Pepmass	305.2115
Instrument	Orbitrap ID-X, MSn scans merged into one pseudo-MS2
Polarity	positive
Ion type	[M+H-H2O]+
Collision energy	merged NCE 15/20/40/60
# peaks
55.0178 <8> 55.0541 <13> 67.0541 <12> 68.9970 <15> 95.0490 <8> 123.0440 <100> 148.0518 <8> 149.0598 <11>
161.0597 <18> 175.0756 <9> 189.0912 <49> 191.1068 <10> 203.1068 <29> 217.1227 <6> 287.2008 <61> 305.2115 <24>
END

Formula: C19H30O4
Name: 1-(3,5-dihydroxyphenyl)-12-hydroxytridecan-2-one
Smiles: CC(O)CCCCCCCCCC(=O)Cc1cc(O)cc(O)c1
